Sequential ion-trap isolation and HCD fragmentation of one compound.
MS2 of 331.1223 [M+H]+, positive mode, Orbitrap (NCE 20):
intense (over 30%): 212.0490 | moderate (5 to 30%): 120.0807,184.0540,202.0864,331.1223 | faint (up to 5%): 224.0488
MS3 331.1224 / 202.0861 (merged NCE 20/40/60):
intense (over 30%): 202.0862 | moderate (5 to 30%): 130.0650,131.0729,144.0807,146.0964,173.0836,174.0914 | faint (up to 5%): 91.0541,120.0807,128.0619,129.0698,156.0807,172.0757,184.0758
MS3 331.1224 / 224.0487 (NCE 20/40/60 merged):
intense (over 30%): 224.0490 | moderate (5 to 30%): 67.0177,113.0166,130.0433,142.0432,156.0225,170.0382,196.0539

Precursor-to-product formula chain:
C16H19N4O2S+, minus C4H7N3S gives C12H12NO2+
C16H19N4O2S+, minus C7H9N gives C9H10N3O2S+
- Formula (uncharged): C16H18N4O2S
- SMILES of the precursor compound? CCc1nnc(NC(=O)C2CC(=O)N(c3cccc(C)c3)C2)s1
- Identify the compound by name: N-(5-ethyl-1,3,4-thiadiazol-2-yl)-1-(3-methylphenyl)-5-oxopyrrolidine-3-carboxamide
